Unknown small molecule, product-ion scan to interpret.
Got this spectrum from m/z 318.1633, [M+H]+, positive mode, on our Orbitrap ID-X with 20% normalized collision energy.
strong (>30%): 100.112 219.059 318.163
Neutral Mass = 317.1562
Precursor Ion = C17H24N3OS+
Formula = C17H23N3OS
Rdbe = 8
Smiles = Cc1cc2nc(SCC(=O)N3CCCCCC3)[nH]c2cc1C
Name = 2-(1-azepanyl)-2-oxoethyl 5,6-dimethyl-1H-benzimidazol-2-yl sulfide
